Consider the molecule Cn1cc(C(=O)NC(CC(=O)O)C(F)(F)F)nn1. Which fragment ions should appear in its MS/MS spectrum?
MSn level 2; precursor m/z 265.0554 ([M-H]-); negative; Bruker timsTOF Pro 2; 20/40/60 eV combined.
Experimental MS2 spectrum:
strong, > 30 %: 97.0411,125.0465,138.0232,153.0464,173.0530,201.0593,265.0558
medium, 5–30 %: 65.9990,92.0321,96.0453,116.0312,123.0554,133.0406,139.0008
weak, ≤ 5 %: 82.0414,95.0114,156.0270,160.0209,193.0589,245.0499
Ion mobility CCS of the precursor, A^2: 153.1
